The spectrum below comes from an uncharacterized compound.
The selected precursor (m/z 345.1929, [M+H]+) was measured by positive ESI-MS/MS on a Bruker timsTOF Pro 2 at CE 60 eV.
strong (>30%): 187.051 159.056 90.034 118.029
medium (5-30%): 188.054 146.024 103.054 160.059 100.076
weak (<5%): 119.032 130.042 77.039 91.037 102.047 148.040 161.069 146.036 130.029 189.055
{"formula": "C18H24N4O3", "smiles": "C(CN1CCOCC1)C(C)NC(=O)c1cccc(-c2nnc(C)o2)c1"}
